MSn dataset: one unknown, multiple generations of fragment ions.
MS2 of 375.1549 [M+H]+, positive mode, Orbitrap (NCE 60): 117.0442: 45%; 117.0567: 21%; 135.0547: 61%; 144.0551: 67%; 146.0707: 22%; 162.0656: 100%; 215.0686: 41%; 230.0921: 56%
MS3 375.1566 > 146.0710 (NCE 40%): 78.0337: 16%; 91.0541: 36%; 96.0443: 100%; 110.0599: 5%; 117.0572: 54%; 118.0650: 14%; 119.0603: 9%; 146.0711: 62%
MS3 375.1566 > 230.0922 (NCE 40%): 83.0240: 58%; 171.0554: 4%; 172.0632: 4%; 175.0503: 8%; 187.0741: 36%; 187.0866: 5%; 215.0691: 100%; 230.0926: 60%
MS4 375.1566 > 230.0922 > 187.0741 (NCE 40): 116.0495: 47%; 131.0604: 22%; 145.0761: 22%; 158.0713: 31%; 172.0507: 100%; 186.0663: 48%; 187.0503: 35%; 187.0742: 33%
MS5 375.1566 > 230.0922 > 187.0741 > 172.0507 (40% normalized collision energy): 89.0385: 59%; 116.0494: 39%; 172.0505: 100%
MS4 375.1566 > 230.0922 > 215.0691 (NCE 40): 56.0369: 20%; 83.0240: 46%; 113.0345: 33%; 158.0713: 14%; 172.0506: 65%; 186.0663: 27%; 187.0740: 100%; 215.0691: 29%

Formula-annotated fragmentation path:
C20H19N6O2+ -(C12H11N3O2)-> C8H8N3+
C20H19N6O2+ -(C8H7N3)-> C12H12N3O2+ -(C2H3O)-> C10H9N3O+ -(CH3)-> C9H6N3O+
C20H19N6O2+ -(C8H7N3)-> C12H12N3O2+ -(CH3)-> C11H9N3O2+
formula	C20H18N6O2
smiles	COc1cccc(-c2cc(NC(=O)c3cccc(-n4cccn4)n3)n(C)n2)c1
